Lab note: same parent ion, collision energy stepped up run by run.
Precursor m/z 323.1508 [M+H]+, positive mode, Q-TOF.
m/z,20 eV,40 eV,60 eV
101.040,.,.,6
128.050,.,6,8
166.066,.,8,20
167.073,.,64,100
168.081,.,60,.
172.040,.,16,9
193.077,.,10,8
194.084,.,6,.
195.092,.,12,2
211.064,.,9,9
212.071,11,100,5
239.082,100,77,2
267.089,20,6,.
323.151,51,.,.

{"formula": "C18H18N4O2", "smiles": "CC(C)(C)n1cc(C=Cc2ccc3cc(C(=O)O)ccc3n2)nn1", "name": "2-[2-(1-tert-butyl-1H-1,2,3-triazol-4-yl)ethenyl]quinoline-6-carboxylic acid"}
